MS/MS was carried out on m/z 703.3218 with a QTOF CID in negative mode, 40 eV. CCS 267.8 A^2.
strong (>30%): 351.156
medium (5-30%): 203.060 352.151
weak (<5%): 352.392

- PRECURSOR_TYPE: [2M-H]-
- Top-ranked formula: C18H20N6O2
- Top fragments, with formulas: 351.156 C18H19N6O2-
- Note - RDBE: 12
- Translate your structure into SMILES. n1nc(CCNC(=O)c2ccc(NCC3CC3)nc2)[nH]c1-c1ccco1
- Name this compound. 6-[(cyclopropylmethyl)amino]-N-{2-[5-(furan-2-yl)-4H-1,2,4-triazol-3-yl]ethyl}pyridine-3-carboxamide
